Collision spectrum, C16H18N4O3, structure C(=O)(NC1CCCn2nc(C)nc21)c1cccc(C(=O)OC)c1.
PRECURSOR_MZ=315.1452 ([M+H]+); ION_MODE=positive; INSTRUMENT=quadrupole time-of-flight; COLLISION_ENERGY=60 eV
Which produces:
68.0500(23) / 75.0230(55) / 77.0388(39) / 103.0182(64) / 119.0131(52) / 120.0209(60) / 135.0445(100) / 136.0874(22)
CCS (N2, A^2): 179.4
